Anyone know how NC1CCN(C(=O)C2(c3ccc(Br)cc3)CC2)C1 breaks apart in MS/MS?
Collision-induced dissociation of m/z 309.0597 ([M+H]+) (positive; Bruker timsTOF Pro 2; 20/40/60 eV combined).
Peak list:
LARGE, 30-100%:
309.0603 [C14H18BrN2O+] 116.0629 [C9H8+] 115.0550 [C9H7+]
MEDIUM, 5-30%:
222.9760 [C10H8BrO+] 194.9811 [C9H8Br+]
SMALL, 0-5%:
281.0648 [C13H18BrN2+]
CCS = 163.2
